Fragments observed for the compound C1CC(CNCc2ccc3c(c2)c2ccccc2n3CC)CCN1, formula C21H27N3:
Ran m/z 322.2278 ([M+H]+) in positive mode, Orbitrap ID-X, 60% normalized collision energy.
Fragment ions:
109.0758 55
180.0806 197
193.0885 83
208.1120 999
